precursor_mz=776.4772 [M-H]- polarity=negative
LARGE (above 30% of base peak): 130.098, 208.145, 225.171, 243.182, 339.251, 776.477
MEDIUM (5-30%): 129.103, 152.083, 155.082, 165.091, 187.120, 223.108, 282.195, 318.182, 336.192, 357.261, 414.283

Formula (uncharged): C36H63N11O8. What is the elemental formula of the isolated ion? C36H62N11O8-. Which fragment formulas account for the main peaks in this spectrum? 357.261 C16H33N6O3-, 243.182 C11H23N4O2-, 225.171 C11H21N4O-, 208.145 C11H18N3O-, 187.120 C7H15N4O2-, 165.091 C8H11N3O-, 155.082 C7H11N2O2-, 130.098 C5H12N3O-. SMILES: CCC(C)C(NC(=O)C(CC(C)C)NC(=O)c1ccco1)C(=O)NCC(=O)NC(CCCN=C(N)N)C(=O)NC(CC(C)C)C(=O)NC(CCCN)C(N)=O. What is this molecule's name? 2-furoyl-LIGRLO-amide. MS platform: Orbitrap ID-X. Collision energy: NCE 20/45/60 merged.
